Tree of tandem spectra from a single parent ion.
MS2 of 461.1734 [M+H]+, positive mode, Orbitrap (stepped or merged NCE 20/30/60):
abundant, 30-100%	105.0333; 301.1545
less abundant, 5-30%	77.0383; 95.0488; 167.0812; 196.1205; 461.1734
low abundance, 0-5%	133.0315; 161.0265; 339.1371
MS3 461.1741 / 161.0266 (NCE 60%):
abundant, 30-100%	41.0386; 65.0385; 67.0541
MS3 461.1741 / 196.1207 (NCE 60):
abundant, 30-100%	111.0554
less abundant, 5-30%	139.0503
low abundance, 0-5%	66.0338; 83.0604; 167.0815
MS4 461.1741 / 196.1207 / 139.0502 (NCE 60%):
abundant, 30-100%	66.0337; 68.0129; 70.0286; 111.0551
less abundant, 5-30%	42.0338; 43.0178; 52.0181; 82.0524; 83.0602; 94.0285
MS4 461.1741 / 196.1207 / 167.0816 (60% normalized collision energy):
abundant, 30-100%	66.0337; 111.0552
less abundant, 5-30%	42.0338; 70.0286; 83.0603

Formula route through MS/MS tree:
C23H29N2O6S+, minus C17H20N2O3 gives C6H9O3S+
C23H29N2O6S+, minus C13H13O4S gives C10H16N2O2+, minus C2H5 gives C8H11N2O2+
formula: C23H28N2O6S
smiles: C(C)Oc1cc(NC(=O)c2ccccc2)c(OCC)cc1NC(=O)CC1CCS(=O)(=O)C1
